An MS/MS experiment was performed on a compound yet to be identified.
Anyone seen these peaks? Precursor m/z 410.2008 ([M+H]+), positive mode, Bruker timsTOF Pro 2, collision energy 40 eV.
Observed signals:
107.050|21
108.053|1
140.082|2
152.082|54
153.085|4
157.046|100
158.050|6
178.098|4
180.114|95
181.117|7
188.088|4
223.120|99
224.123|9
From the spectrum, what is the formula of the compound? C19H25F2N5O3. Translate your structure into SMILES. CN(Cc1ccc(OC(F)F)cc1)C(=O)NCCCn1nc2n(c1=O)CCCC2.
